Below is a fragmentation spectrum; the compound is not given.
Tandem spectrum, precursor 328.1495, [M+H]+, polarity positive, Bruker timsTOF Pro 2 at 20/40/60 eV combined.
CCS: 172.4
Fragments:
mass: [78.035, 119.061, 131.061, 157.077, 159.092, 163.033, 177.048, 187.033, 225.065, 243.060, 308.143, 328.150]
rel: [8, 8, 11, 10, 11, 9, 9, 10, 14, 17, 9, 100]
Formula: C15H22FN3O2S
Smiles: O=S(=O)(c1cccnc1N1CCCC(F)C1)N1CCCCC1
